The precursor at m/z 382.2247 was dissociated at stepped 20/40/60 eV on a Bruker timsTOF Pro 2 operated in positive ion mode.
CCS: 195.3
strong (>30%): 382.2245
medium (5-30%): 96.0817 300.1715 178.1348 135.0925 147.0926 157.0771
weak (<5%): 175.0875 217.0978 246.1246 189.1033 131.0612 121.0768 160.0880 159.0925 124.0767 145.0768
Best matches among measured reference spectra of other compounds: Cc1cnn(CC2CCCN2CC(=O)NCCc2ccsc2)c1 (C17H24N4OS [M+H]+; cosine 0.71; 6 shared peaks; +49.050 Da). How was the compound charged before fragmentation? [M+H]+. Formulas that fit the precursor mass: C21H27N5O2 (+2.5 ppm), C17H35NO6S (-2.8 ppm), C15H32FN5O3S (-9.4 ppm); 35 CHNOPSFCl formulas within 10 ppm. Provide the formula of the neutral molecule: C21H27N5O2. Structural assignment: c12ccccc1NC(=O)CC(C)N2C(=O)CN1CCC(n2cc(C)cn2)CC1.
